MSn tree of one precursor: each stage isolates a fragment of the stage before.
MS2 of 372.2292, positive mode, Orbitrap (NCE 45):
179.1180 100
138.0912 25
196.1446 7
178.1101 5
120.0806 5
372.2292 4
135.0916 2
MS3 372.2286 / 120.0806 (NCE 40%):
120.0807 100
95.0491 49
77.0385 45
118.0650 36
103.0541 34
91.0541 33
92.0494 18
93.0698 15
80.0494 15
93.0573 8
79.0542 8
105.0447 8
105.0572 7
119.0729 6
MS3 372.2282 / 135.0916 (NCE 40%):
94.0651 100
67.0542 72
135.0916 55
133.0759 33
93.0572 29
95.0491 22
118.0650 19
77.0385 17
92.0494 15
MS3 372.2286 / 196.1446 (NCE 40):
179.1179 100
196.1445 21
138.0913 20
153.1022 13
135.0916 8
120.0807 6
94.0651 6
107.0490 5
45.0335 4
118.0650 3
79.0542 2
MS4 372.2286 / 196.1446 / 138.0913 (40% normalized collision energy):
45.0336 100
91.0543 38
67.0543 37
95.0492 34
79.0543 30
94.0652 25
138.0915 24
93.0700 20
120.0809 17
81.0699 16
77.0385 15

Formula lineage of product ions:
C21H30N3O3+, minus C13H20N2O3 gives C8H10N+
C21H30N3O3+, minus C13H19NO3 gives C8H11N2+
C21H30N3O3+, minus C11H12O2 gives C10H18N3O+, minus C2H6N2 gives C8H12NO+
{"adduct": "[M+H]+", "formula": "C21H29N3O3", "smiles": "Cc1nc2c(n1CCO)CCC(NC(=O)Cc1cccc(OC(C)C)c1)C2"}
